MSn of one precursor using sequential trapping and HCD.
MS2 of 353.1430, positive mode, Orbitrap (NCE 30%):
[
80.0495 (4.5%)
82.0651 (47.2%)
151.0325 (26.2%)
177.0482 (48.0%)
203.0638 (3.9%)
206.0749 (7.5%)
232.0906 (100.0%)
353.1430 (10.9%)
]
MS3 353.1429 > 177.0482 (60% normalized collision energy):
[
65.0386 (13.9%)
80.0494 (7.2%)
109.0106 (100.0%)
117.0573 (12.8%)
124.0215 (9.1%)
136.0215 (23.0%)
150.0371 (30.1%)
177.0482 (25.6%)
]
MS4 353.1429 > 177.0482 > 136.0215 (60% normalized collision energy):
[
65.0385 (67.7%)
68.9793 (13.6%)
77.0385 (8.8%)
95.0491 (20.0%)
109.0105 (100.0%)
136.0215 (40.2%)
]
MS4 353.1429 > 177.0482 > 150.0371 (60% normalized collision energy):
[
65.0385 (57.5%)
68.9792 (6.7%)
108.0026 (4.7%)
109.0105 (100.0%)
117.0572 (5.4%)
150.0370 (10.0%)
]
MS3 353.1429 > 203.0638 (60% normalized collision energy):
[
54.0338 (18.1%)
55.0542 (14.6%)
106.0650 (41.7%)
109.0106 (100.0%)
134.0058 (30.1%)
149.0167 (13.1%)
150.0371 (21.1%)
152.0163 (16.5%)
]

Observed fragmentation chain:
C19H21N4OS+ -(C10H12N2O)-> C9H9N2S+ -(C2H3N)-> C7H6NS+
C19H21N4OS+ -(C10H12N2O)-> C9H9N2S+ -(CHN)-> C8H8NS+
C19H21N4OS+ -(C8H10N2O)-> C11H11N2S+
Which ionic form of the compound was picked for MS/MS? [M+H]+. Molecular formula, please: C19H20N4OS. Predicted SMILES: O=C(CN1CCN(c2nc3ccccc3s2)CC1)Nc1ccccc1.
